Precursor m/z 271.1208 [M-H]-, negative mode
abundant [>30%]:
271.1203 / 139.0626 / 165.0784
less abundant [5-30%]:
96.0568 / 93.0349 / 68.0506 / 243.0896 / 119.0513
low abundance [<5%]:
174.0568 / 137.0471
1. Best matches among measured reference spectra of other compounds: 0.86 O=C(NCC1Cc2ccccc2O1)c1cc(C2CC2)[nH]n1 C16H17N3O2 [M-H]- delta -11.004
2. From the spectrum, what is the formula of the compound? C14H16N4O2
3. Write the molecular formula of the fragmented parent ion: C14H15N4O2-
4. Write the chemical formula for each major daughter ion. 243.0896 C12H11N4O2-, 174.0568 C10H8NO2-, 165.0784 C7H9N4O-, 139.0626 C5H7N4O-, 119.0513 C8H7O-, 96.0568 C4H6N3-, 93.0349 C6H5O-, 68.0506 C4H6N-
5. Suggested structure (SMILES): c1ccc2c(c1)OC(CNC(=O)c1cnnn1CC)C2
6. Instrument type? Bruker timsTOF Pro 2
7. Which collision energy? 20 eV
8. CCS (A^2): 167.2
